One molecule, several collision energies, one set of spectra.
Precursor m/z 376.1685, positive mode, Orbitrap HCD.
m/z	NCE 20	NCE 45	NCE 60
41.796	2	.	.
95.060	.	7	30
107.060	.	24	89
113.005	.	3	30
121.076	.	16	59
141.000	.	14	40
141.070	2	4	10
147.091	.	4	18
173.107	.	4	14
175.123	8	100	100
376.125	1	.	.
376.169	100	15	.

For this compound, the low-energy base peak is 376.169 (C19H26N3O3S+) and the high-energy base peak is 175.123 (C11H15N2+).
adduct	[M+H]+
fragments	175.123 C11H15N2+, 173.107 C11H13N2+, 147.091 C9H11N2+, 141.000 C6H5O2S+, 121.076 C7H9N2+, 113.005 C5H5OS+, 107.060 C6H7N2+, 95.060 C5H7N2+
formula	C19H25N3O3S
smiles	CCOc1ccccc1S(=O)(=O)NCC1CCN(c2ccccn2)CC1
